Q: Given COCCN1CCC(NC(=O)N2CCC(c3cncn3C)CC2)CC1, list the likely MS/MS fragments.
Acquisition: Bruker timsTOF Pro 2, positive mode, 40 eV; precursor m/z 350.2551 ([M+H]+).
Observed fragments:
185.1294 ... 100
153.1032 ... 66
142.1235 ... 46
166.1346 ... 44
164.0824 ... 28
192.1142 ... 19
110.0969 ... 11
149.1086 ... 8
88.0760 ... 6
84.0807 ... 5
140.1080 ... 4
95.0607 ... 4
114.0915 ... 4
275.1851 ... 3
108.0812 ... 3
109.0407 ... 3
